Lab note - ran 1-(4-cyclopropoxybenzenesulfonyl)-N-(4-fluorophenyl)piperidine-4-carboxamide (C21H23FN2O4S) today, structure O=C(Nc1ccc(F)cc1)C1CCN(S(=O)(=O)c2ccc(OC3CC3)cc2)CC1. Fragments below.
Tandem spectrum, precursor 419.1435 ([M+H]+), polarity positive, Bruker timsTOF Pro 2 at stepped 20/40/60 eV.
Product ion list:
77.0394:7 79.0550:12 82.0658:5[C5H8N+] 91.0547:3[C7H7+] 103.0548:10 105.0707:8 115.0548:2[C9H7+] 133.0659:10 149.0610:7 161.0720:15 197.0277:100 226.0543:11 280.1011:75 308.0960:83[C15H18NO4S+] 419.1445:23[C21H24FN2O4S+]
Collision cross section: 200.1
